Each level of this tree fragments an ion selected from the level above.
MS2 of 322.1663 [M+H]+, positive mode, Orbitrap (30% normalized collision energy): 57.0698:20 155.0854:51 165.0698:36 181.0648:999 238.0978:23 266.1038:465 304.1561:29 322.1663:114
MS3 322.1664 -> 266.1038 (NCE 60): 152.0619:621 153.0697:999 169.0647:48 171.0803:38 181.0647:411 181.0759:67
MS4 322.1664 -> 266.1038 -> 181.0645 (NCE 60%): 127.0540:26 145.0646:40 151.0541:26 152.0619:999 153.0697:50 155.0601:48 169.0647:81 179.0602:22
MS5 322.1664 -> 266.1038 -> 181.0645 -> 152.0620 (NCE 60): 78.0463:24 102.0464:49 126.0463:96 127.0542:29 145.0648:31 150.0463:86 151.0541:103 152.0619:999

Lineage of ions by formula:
C18H20N5O+ -(C4H8)-> C14H12N5O+ -(CH3N5)-> C13H9O+ -(CHO)-> C12H8+
1. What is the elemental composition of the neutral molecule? C18H19N5O
2. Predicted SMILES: CCCCn1nnc(NC(=O)c2ccc(-c3ccccc3)cc2)n1
